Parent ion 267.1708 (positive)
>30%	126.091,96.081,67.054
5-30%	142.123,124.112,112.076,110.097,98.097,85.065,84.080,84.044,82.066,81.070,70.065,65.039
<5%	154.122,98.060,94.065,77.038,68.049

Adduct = [M+H]+
Neutral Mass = 266.1630
Formula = C14H22N2O3
Fragments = 142.123 C8H16NO+; 126.091 C7H12NO+; 110.097 C7H12N+; 96.081 C6H10N+; 67.054 C5H7+
Groups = amide
Name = 1-{3-[(5aR,8aR)-octahydro-2H-cyclopenta[b][1,4]oxazepine-5-carbonyl]azetidin-1-yl}ethan-1-one
Smiles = CC(=O)N1CC(C(=O)N2CCCOC3CCCC32)C1
Instrument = Bruker timsTOF Pro 2
Collision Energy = 60 eV
Ccs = 168.3
